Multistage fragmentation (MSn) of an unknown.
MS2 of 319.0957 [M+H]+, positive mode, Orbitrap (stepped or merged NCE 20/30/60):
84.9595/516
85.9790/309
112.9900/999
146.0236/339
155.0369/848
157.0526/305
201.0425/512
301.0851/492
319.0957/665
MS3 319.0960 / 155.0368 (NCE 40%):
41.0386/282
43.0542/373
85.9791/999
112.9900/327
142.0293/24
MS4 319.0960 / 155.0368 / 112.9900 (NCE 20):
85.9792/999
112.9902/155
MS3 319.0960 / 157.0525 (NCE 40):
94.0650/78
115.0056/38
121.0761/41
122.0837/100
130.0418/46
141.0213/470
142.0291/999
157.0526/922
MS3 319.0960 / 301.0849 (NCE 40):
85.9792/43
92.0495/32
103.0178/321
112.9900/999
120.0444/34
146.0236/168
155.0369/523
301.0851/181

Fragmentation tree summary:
C15H16ClN4O2+, minus C8H8N2O2 gives C7H8ClN2+, minus C3H6 gives C4H2ClN2+
C15H16ClN4O2+, minus C8H6N2O2 gives C7H10ClN2+
C15H16ClN4O2+, minus H2O gives C15H14ClN4O+
formula	C15H15ClN4O2
smiles	CC(C)c1ncc(Cl)c(C(=O)Nc2ccc(C(N)=O)cc2)n1
